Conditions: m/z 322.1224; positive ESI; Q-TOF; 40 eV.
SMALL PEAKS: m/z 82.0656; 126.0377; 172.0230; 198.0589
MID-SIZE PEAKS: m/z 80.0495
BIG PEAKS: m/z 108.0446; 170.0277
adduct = [M+H]+
formula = C15H19N3O3S
smiles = CCOC(=O)c1sc(C(C)NC(=O)c2cccn2C)nc1C
